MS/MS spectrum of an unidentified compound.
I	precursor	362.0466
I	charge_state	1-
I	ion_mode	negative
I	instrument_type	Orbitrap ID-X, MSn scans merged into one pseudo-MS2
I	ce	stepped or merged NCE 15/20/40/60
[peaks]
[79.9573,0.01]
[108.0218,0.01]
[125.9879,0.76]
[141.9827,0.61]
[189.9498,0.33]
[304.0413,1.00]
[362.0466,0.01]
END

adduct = [M-H]-
neutral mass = 363.0543
precursor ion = C14H17ClNO6S-
fragments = 304.0413 C12H15ClNO4S-, 189.9498 C6H3ClO3S-, 125.9879 C6H3ClO-
formula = C14H18ClNO6S
rdbe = 6
groups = carboxylic acid, methoxy, sulfonamide, benzene ring, aryl chloride
smiles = COC1CC(N(C)S(=O)(=O)c2ccc(OCC(=O)O)c(Cl)c2)C1
